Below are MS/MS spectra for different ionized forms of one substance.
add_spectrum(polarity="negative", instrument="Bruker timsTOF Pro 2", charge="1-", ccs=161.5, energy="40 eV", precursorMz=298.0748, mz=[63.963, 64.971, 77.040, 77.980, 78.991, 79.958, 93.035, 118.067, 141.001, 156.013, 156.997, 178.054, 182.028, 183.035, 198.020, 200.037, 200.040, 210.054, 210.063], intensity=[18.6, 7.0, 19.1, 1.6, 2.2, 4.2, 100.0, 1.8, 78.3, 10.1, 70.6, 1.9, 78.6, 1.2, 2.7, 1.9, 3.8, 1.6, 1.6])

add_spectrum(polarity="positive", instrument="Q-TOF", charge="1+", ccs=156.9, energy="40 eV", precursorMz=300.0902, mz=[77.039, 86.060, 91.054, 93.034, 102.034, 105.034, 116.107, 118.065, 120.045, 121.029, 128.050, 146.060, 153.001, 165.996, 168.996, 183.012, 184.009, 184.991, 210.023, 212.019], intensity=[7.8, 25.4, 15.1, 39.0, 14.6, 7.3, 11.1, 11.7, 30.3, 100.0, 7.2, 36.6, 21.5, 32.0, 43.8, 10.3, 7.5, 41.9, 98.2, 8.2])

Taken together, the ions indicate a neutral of 299.0821 from 298.0748 as [M-H]-, 299.0829 from 300.0902 as [M+H]+.
Candidate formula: C13H17NO5S. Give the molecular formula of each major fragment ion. from the [M+H]+ precursor, 210.023 C9H8NO3S+, 184.991 C7H5O4S+, 168.996 C7H5O3S+, 121.029 C7H5O2+, 93.034 C6H5O+. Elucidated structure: S(=O)(=O)(c1ccccc1C(=O)O)N1CCOCC1CC.
